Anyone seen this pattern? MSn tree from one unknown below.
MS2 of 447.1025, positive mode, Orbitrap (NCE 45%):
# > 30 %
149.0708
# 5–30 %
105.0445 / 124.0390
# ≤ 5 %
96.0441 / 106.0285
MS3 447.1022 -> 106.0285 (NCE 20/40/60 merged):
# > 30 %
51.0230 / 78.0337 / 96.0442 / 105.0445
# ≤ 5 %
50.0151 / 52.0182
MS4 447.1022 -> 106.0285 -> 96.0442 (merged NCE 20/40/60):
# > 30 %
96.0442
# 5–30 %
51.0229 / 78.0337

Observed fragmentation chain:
C20H24BrN4O3+ -(C14H20BrN3O2)-> C6H4NO+
adduct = [M+H]+
formula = C20H23BrN4O3
smiles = O=C(NCCN1CCN(C(=O)COc2ccc(Br)cc2)CC1)c1ccccn1
